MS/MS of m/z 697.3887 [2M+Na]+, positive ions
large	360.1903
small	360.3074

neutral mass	337.2002
formula	C17H27N3O4
precursor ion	C34H54N6NaO8+
instrument	Bruker timsTOF Pro 2
collision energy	40 eV
ccs	274.5
